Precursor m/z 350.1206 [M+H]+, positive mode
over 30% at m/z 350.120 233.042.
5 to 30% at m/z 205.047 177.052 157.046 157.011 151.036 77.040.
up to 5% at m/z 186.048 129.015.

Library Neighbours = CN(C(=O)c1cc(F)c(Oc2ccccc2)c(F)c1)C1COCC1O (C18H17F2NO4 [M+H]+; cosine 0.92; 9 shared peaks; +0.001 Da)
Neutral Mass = 349.1126
Candidate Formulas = C13H23N3O4S2 (+0.9 ppm), C18H17F2NO4 (+2.2 ppm), C14H19N7S2 (-2.9 ppm), C11H20N5O6P (-5.1 ppm); 83 CHNOPSFCl formulas within 10 ppm
Formula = C18H17F2NO4
Smiles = c1ccc(Oc2c(F)cc(C(=O)N3CC(O)(COC)C3)cc2F)cc1
Name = 1-(3,5-difluoro-4-phenoxybenzoyl)-3-(methoxymethyl)azetidin-3-ol
Instrument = Bruker timsTOF Pro 2
Collision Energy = 20/40/60 eV combined
Ccs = 265.9
